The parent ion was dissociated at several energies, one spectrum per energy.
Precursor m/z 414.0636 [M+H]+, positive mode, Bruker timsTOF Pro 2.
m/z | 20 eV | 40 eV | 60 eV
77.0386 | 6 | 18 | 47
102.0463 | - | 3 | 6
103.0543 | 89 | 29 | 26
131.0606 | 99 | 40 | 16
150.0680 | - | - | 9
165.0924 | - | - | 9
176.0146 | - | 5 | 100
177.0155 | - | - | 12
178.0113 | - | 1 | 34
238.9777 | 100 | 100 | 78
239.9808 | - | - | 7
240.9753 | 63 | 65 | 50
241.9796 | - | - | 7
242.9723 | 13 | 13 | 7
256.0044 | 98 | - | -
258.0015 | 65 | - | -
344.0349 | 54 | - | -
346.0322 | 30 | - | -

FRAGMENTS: 344.0349 C17H12Cl2N3O+; 256.0044 C10H8Cl2N3O+; 238.9777 C10H5Cl2N2O+; 77.0386 C6H5+
FORMULA: C18H13Cl2N7O
SMILES: O=C(NC(c1ccccc1)c1nn[nH]n1)c1ccn(-c2ccc(Cl)cc2Cl)n1
NAME: rel-1-(2,4-dichlorophenyl)-N-[(R)-phenyl(1H-1,2,3,4-tetrazol-5-yl)methyl]-1H-pyrazole-3-carboxamide
